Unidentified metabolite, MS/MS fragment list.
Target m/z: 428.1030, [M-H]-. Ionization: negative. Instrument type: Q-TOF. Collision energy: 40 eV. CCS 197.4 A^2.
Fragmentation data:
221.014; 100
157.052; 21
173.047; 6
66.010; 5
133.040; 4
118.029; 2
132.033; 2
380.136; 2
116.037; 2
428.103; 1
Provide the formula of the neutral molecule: C19H19N5O5S. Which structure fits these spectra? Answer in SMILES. COc1ccc(CCNC(=O)c2nc3n(n2)-c2ccccc2S(=O)(=O)N3)cc1OC.
